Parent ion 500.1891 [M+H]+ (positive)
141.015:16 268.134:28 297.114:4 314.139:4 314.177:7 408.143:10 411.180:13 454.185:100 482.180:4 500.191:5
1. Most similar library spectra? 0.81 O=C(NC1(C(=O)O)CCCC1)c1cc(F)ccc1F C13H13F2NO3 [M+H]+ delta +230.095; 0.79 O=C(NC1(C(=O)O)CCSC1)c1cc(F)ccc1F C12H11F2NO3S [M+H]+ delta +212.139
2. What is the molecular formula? C27H27F2NO6
3. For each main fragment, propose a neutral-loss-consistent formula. 482.180 C27H26F2NO5+; 454.185 C26H26F2NO4+; 314.139 C18H20NO4+; 141.015 C7H3F2O+
4. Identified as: Firategrast
5. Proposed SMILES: CCOCc1cc(OC)c(-c2ccc(CC(NC(=O)c3c(F)cccc3F)C(=O)O)cc2)c(OC)c1
6. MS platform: Orbitrap ID-X
7. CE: NCE 20
